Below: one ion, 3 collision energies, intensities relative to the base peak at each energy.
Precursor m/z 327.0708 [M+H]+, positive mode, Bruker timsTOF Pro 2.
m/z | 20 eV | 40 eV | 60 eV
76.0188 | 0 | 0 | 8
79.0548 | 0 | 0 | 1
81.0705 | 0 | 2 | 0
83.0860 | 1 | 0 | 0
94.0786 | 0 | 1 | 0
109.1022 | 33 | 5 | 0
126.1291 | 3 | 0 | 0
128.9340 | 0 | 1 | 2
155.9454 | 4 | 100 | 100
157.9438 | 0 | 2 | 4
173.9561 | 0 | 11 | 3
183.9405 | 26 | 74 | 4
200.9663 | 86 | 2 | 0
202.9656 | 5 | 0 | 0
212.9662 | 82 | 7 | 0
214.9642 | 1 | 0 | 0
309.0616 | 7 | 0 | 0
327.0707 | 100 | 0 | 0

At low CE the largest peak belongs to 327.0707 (C14H20BrN2O2+); by high CE, 155.9454 (C5H3BrN+) is largest.
{"fragments": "212.9662 C7H6BrN2O+; 200.9663 C6H6BrN2O+; 183.9405 C6H3BrNO+; 155.9454 C5H3BrN+; 109.1022 C8H13+", "formula": "C14H19BrN2O2", "smiles": "CC1CC(CCNC(=O)c2ncccc2Br)CCO1"}
